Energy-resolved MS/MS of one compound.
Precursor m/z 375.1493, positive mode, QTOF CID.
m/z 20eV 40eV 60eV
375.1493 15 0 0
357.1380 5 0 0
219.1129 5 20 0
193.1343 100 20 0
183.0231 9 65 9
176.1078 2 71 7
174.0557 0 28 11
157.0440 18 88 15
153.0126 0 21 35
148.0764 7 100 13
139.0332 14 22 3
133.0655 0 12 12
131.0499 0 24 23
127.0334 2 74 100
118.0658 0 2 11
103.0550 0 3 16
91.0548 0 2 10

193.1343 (C11H17N2O+) rules the low-energy spectrum, and 127.0334 (C5H7N2S+) rules the high-energy one.
{"adduct": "[M+H]+", "fragments": "219.1129 C12H15N2O2+, 193.1343 C11H17N2O+, 176.1078 C11H14NO+, 174.0557 C10H8NO2+, 157.0440 C6H9N2OS+, 153.0126 C6H5N2OS+, 148.0764 C9H10NO+, 139.0332 C6H7N2S+", "formula": "C18H22N4O3S", "name": "N,N-dimethyl-3-{2-[({4H,6H,7H-pyrano[4,3-d][1,3]thiazol-2-yl}carbamoyl)amino]ethyl}benzamide", "smiles": "CN(C)C(=O)c1cccc(CCNC(=O)Nc2nc3c(s2)COCC3)c1"}
